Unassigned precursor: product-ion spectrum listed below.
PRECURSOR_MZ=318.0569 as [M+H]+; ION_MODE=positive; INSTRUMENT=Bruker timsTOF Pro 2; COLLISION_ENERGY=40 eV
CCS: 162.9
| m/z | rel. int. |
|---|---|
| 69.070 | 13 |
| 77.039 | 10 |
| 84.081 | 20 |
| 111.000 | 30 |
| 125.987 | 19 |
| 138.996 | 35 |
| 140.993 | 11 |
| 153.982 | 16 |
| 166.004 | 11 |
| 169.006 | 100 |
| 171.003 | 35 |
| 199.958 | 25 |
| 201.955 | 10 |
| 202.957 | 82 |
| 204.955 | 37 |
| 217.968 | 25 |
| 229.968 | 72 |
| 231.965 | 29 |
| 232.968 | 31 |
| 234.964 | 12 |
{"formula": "C13H16ClNO4S", "smiles": "COC(=O)c1ccc(Cl)cc1S(=O)(=O)N1CCCCC1"}
